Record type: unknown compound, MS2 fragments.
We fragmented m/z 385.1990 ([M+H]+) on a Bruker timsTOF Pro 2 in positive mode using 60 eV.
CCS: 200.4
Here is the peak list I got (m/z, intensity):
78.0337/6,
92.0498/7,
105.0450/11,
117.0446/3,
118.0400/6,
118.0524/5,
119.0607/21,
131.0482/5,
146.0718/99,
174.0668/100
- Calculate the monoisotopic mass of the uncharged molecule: 384.1910
- formula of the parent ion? C19H25N6O3+
- Major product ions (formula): 174.0668 C9H8N3O+, 146.0718 C8H8N3+, 119.0607 C7H7N2+, 118.0524 C7H6N2+, 118.0400 C6H4N3+, 105.0450 C6H5N2+, 92.0498 C6H6N+, 78.0337 C5H4N+
- Peak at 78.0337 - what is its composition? C5H4N+
- what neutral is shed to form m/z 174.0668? C10H17N3O2
- Provide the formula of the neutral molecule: C19H24N6O3
- What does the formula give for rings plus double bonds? 11
- Detected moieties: amide; imide; urea; pyridine; pyrazole
- Suggested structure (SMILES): Cc1nn(C)c2ncc(C(=O)NCCCN3C(=O)NC4(CCCC4)C3=O)cc12
